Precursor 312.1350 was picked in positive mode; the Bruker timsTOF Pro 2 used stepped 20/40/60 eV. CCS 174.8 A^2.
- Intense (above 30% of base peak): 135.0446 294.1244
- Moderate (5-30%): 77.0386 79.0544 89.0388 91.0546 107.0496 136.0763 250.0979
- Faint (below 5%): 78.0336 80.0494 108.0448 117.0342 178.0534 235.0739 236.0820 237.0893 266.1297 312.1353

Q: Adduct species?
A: [M+H]+
Q: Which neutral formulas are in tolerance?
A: C10H23ClN5O2P (-0.2 ppm), C17H17N3O3 (+2.4 ppm), C12H18ClN7O (+5.1 ppm); 36 CHNOPSFCl formulas within 10 ppm
Q: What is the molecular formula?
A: C17H17N3O3
Q: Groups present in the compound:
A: carboxylic acid; nitrile; benzene ring
Q: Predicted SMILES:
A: CCc1nn(Cc2cccc(C(=O)O)c2)c(=O)c(C#N)c1CC
